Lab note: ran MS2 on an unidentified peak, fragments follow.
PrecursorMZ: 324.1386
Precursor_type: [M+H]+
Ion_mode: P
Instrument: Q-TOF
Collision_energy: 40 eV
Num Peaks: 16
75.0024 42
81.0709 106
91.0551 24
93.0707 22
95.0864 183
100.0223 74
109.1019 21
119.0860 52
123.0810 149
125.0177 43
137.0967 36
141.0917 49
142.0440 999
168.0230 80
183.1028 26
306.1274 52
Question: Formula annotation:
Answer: C15H21N3O3S
Question: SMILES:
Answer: O=C(O)CC1(CC(=O)Nc2nnc(C3CC3)s2)CCCCC1
